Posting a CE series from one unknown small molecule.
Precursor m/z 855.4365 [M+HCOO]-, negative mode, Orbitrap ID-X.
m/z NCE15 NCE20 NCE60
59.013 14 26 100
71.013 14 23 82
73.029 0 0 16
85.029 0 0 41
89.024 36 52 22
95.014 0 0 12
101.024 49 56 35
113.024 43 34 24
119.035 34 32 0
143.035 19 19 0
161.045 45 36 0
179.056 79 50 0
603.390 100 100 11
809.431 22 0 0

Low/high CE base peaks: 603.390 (C35H55O8-) / 59.013 (C2H3O2-).
Fragments: 809.431 C42H65O15-, 603.390 C35H55O8-, 179.056 C6H11O6-, 161.045 C6H9O5-, 143.035 C6H7O4-, 119.035 C4H7O4-, 113.024 C5H5O3-, 101.024 C4H5O3-
Formula: C42H66O15
Class: Terpene glycosides
Smiles: CC1CCC2(C(=O)OC3OC(CO)C(O)C(O)C3O)CCC3(C(=O)O)C(=CCC4C5(C)CCC(OC6OC(CO)C(O)C(O)C6O)C(C)(C)C5CCC43C)C2C1C
